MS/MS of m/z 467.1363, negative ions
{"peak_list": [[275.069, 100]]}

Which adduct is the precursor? [M-H]-
What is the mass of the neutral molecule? 468.1434
Predicted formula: C26H20N4O5
How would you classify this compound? Organoheterocyclic compounds > Diazines > Pyrimidines and pyrimidine derivatives
Translate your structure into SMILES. COc1ccc(-c2cc(=O)n3c4ccccc4n(CC(=O)Nc4ccc5c(c4)OCO5)c3n2)cc1
Which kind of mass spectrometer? Orbitrap ID-X
Which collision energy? NCE 20/30/60 merged
